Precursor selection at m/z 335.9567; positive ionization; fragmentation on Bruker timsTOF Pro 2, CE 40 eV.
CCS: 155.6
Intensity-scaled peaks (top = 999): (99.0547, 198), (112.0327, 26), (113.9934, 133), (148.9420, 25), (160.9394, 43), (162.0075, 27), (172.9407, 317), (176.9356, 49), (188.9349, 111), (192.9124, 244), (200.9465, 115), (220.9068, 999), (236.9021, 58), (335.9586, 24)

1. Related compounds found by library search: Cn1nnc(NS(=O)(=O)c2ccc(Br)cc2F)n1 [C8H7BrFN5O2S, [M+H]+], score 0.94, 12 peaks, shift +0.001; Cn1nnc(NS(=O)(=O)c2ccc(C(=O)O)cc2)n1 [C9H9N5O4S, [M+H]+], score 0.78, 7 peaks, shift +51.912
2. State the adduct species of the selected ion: [M+H]+
3. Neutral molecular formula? C8H7BrFN5O2S
4. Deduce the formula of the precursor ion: C8H8BrFN5O2S+
5. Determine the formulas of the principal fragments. 236.9021 C6H3BrFO2S+; 220.9068 C6H3BrFOS+; 192.9124 C5H3BrFS+; 172.9407 C6H3BrF+; 113.9934 C5H3FS+
6. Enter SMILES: Cn1nnc(NS(=O)(=O)c2ccc(F)cc2Br)n1
